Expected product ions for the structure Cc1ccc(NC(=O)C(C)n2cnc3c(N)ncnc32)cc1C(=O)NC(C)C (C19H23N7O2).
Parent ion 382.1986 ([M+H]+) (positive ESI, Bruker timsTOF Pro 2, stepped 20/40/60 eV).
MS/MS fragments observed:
peak_mz;rel_int
323.1255;100.0
382.1999;86.1
162.0784;51.4
136.0623;23.1
160.0764;16.6
148.0624;10.1
145.0515;8.7
295.1309;8.2
117.0590;4.1
135.0668;3.9
119.0368;3.9
132.0813;3.8
134.0970;3.7
267.1361;2.8
188.0710;2.5
219.1497;2.3
